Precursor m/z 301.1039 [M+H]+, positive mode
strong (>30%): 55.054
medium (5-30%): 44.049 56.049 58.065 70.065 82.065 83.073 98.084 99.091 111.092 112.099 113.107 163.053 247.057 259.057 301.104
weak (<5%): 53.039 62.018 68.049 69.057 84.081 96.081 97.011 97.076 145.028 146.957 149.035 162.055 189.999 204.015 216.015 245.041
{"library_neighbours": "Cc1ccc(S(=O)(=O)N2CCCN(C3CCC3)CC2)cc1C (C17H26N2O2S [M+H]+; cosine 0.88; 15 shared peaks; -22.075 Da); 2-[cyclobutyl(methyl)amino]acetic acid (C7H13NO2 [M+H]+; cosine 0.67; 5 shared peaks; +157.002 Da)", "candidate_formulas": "C13H20N2O2S2 (0.0 ppm), C18H14F2O2 (+1.5 ppm), C15H15F3O3 (-2.4 ppm), C10H21O8P (-2.6 ppm); 24 CHNOPSFCl formulas within 5 ppm", "formula": "C13H20N2O2S2", "rdbe": "5", "smiles": "O=S(=O)(c1cccs1)N1CCCN(C2CCC2)CC1", "instrument": "Orbitrap ID-X", "collision_energy": "NCE 45%"}
